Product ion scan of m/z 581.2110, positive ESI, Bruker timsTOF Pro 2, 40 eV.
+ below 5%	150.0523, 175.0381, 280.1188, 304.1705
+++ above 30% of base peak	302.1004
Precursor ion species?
[2M+Na]+
Formula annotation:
C14H17NO5
Unsaturation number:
7
Predicted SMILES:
O=C(O)CC1COCCN1C(=O)Cc1ccc(O)cc1
What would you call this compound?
2-{4-[2-(4-hydroxyphenyl)acetyl]morpholin-3-yl}acetic acid
